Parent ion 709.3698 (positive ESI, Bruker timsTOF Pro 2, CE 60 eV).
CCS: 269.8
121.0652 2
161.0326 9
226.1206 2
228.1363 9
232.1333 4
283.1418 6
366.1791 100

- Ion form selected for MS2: [2M+Na]+
- Elemental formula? C19H25N3O3
- Unsaturation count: 9
- Which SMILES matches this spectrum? COc1ccc(C2CCCCCN2C(=O)NCc2cc(C)on2)cc1
